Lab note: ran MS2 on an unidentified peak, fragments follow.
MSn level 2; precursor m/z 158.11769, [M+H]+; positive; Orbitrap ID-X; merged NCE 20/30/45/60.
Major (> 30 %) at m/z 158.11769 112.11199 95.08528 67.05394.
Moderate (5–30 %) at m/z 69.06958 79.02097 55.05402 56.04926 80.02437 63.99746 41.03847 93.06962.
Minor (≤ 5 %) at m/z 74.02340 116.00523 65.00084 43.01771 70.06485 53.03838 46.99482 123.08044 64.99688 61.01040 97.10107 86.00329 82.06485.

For [M+H]+ the neutral molecule weighs 158.11769 - 1.0073 = 157.1104.
Nothing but C8H15NO2 fits inside 5 ppm (+0.9 ppm off, RDBE 2).
Fragment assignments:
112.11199 C7H14N+, loss of formic acid (or H2O + CO) (CH2O2)
95.08528 C7H11+, loss of CH5NO2
69.06958 C5H9+, loss of C3H7NO2
67.05394 C5H7+, loss of C3H9NO2
55.05402 C4H7+, loss of C4H9NO2
Annotated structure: 5,6-Dimethylpiperidine-2-carboxylic acid (C8H15NO2), C1(C)NC(C(=O)O)CCC1C
